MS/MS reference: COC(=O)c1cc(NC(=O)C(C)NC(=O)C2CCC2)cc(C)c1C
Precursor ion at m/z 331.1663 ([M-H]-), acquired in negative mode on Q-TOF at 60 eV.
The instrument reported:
- STRONG [above 30% of base peak]: 119.074
- MEDIUM [5-30%]: 163.064, 178.087
